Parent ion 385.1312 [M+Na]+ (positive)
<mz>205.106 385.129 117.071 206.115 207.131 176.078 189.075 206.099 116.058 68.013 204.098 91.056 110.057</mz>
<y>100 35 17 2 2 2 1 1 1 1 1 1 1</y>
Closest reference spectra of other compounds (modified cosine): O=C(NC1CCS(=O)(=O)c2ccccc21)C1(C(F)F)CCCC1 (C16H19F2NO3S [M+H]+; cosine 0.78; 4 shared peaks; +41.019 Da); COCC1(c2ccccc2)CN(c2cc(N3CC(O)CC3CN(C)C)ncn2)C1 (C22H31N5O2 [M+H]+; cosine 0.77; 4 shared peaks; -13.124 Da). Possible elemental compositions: C12H25F2N2O6P (+0.4 ppm), C17H22N4O3S (+2.0 ppm), C11H22ClF3N6O2 (-6.9 ppm), C20H24FO3P (-7.5 ppm); 94 CHNOPSFCl formulas within 10 ppm. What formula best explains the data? C17H22N4O3S. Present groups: methoxy, sulfonamide, benzene ring. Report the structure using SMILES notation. COCc1nc2n(n1)CCCC2NS(=O)(=O)C1Cc2ccccc2C1. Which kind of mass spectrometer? Bruker timsTOF Pro 2. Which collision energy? 40 eV. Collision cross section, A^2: 186.3.
